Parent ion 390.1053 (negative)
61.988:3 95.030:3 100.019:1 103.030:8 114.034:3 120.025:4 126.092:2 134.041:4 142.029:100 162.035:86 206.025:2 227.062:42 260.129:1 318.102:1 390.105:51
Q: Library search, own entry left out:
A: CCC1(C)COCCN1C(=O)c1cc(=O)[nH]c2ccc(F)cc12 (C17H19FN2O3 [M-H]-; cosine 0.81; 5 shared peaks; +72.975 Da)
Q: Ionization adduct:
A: [M-H]-
Q: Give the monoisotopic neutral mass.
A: 391.1132
Q: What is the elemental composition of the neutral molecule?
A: C22H15F2N3O2
Q: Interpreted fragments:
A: 142.029 C9H4NO-, 134.041 C8H5FN-, 120.025 C7H3FN-, 103.030 C6H3N2-, 95.030 C6H4F-
Q: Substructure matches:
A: amide, benzene ring, pyridine, aryl fluoride
Q: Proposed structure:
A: O=C(NC(c1cccc(F)c1)c1ccccn1)c1cc(=O)[nH]c2ccc(F)cc12
Q: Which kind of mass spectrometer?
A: Orbitrap ID-X
Q: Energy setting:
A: merged NCE 20/30/60
